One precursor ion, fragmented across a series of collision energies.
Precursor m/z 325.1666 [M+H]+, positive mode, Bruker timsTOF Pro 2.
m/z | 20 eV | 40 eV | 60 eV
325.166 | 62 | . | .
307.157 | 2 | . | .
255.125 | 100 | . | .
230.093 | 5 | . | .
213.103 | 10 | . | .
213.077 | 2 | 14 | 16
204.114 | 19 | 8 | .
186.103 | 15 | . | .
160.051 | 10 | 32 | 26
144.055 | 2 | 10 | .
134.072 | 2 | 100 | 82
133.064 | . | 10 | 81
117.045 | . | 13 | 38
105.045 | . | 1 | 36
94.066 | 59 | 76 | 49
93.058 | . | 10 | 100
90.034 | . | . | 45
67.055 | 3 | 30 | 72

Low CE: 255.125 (C14H15N4O+) most intense. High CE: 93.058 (C6H7N+) most intense.
- Determine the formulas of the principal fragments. 255.125 C14H15N4O+; 213.103 C13H13N2O+; 213.077 C11H9N4O+; 204.114 C11H14N3O+; 186.103 C11H12N3+; 160.051 C8H6N3O+; 144.055 C8H6N3+; 134.072 C7H8N3+
- What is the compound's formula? C18H20N4O2
- 2D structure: c1cc(NC(=O)C(C)C)cc(-c2noc(C3(C#N)CCCC3)n2)c1
